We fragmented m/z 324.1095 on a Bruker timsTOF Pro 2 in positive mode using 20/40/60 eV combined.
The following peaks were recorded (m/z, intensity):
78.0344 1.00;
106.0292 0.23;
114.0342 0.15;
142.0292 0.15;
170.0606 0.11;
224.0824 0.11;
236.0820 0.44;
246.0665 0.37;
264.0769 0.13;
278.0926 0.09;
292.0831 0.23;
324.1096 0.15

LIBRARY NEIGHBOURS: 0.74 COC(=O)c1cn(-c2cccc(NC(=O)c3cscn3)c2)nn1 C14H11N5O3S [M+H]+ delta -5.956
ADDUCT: [M+H]+
FORMULA: C16H13N5O3
FRAGMENTS: 292.0831 C15H10N5O2+, 106.0292 C6H4NO+, 78.0344 C5H4N+
RDBE: 13
SMILES: COC(=O)c1cn(-c2cccc(NC(=O)c3ccccn3)c2)nn1
NAME: methyl 1-[3-(pyridine-2-amido)phenyl]-1H-1,2,3-triazole-4-carboxylate
